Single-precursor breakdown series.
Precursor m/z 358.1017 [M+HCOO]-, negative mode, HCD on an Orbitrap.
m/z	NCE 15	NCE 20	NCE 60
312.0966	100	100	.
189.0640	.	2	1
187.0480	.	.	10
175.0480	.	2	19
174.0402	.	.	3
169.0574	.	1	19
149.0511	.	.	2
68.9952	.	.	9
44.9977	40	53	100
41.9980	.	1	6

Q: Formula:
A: C14H14F3N3O2
Q: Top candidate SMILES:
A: O=C(Cn1nc(C(F)(F)F)cc1C1CC1)NCc1ccco1
